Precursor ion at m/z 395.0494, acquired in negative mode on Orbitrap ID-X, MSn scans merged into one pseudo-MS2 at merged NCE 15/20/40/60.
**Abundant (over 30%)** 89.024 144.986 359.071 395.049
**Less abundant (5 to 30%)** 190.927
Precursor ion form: [M+Cl]-. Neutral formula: C17H14ClFN4O2. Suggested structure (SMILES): O=C(COc1ccc(F)cc1Cl)NCc1ccc(-n2ccnc2)nc1.
